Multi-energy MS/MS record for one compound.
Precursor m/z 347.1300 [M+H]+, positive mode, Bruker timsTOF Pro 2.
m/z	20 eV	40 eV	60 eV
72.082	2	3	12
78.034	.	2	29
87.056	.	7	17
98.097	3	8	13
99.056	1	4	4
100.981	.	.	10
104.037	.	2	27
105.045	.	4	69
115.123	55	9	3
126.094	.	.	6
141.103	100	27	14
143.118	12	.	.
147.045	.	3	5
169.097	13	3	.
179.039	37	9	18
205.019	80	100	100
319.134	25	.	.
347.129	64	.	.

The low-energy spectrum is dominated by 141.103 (C7H13N2O+), the high-energy spectrum by 205.019 (C8H5N4OS+).
{"fragments": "319.134 C14H19N6OS+; 205.019 C8H5N4OS+; 179.039 C7H7N4S+; 169.097 C8H13N2O2+; 143.118 C7H15N2O+; 141.103 C7H13N2O+; 115.123 C6H15N2+; 105.045 C6H5N2+", "formula": "C15H18N6O2S", "smiles": "O=C(Nc1nnc(-c2ccccn2)s1)N1CCNC(=O)C1C(C)C"}
